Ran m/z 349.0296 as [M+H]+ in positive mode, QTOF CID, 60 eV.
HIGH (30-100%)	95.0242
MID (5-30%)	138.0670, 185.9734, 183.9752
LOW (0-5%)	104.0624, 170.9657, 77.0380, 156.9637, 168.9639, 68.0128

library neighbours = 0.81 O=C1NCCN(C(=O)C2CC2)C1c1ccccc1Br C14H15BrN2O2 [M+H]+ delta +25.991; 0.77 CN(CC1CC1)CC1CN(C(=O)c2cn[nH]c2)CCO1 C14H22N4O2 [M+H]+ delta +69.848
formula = C14H13BrN4O2
smiles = N1CCN(C(=O)c2cn[nH]c2)C(c2ccccc2Br)C1=O
